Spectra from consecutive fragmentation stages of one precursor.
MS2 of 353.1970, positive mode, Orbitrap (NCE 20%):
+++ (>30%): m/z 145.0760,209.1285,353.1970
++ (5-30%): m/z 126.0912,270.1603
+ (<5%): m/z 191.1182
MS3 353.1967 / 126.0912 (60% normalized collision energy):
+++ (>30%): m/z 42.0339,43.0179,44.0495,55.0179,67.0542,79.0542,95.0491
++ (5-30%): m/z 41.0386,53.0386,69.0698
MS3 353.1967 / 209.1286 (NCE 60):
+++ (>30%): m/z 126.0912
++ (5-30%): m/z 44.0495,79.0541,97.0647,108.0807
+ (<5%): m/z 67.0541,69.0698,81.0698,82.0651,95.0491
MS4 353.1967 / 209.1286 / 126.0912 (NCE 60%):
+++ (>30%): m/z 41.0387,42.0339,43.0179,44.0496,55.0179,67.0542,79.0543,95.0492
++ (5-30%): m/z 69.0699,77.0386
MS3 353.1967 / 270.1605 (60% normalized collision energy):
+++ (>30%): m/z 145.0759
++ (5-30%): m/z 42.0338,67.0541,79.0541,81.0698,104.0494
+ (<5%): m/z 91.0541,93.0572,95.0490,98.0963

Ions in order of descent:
C20H25N4O2+, minus C13H13N3O gives C7H12NO+
C20H25N4O2+, minus C9H8N2 gives C11H17N2O2+, minus C4H5NO gives C7H12NO+
C20H25N4O2+, minus C4H5NO gives C16H20N3O+
Ionized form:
[M+H]+
Anyone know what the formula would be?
C20H24N4O2
Which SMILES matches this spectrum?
Cc1cc(CNC2CC(Cn3ccnc3-c3ccccc3)CC2O)no1
